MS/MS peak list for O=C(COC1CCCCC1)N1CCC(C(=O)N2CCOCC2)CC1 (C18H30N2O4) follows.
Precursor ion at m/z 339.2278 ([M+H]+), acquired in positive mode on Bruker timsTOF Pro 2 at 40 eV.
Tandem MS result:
# >30%
84.0812 88.0761 112.0762 142.0871
# 5-30%
83.0859 88.0397 96.0813 124.0765 170.0817 239.1396 257.1495
# <5%
230.0270
CCS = 188.2
